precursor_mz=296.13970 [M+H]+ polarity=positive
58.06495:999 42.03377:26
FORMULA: C17H17N3O2
FRAGMENTS: 58.06495 C3H8N+
CLASS: Benzoquinolines
SMILES: CN(C)CC(=O)Nc1ccc2[nH]c(=O)c3ccccc3c2c1
NAME: PJ34
INSTRUMENT: Orbitrap ID-X
COLLISION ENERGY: NCE 60%
